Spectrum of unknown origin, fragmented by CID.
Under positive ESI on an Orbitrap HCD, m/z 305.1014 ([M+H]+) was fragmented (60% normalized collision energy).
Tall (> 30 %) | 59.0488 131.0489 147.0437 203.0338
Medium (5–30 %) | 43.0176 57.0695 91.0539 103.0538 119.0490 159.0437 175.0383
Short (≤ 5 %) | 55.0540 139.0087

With [M+H]+ as the ion type, we get M = 305.1014 - 1.0073 = 304.0941.
Entry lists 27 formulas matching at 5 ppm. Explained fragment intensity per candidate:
C14H18F2O3S -1.1 ppm, 92%
C16H16O6 -1.9 ppm, 99%
C8H19F2N4O2PS +2.2 ppm, 92%
C9H13FN6O5 +3.2 ppm, 99%
C9H16N6O4S -4.1 ppm, 91%
Tie-break: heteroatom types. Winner C16H16O6 (-1.9 ppm, RDBE 9); runner-up C9H13FN6O5 needs more element kinds.
The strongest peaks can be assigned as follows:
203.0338 C11H7O4+, loss of C5H10O2
175.0383 C10H7O3+, loss of C6H10O3
159.0437 C10H7O2+, loss of C6H10O4
59.0488 C3H7O+, loss of C13H10O5
57.0695 C4H9+, loss of C12H8O6; butyl cation
55.0540 C4H7+, loss of C12H10O6
43.0176 C2H3O+, loss of C14H14O5
Fragments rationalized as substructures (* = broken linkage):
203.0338 *Oc1c2ccoc2cc2oc(=O)ccc12
59.0488 *C(C)(C)O
Confirmed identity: Oxypeucedanin, C16H16O6, CC(C)(O)C(O)COc1c2ccoc2cc2oc(=O)ccc12
Which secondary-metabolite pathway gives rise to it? Shikimates and Phenylpropanoids; Coumarins
